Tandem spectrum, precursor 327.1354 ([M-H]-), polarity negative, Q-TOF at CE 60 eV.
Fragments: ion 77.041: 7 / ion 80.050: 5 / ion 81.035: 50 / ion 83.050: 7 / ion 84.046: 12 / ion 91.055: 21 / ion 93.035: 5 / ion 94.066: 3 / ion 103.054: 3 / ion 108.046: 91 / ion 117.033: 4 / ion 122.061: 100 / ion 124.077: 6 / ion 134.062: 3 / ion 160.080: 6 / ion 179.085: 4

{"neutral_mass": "328.1423", "precursor_ion": "C18H19N2O4-", "fragments": "124.077 C7H10NO-; 122.061 C7H8NO-; 108.046 C6H6NO-; 93.035 C6H5O-; 91.055 C7H7-; 84.046 C4H6NO-; 80.050 C5H6N-; 77.041 C6H5-", "formula": "C18H20N2O4", "rdbe": "10", "groups": "carboxylic acid, amide, benzene ring", "smiles": "Cc1nc(C2CC2)oc1C(=O)N(C)C(Cc1ccccc1)C(=O)O", "name": "2-[1-(2-cyclopropyl-4-methyl-1,3-oxazol-5-yl)-N-methylformamido]-3-phenylpropanoic acid"}
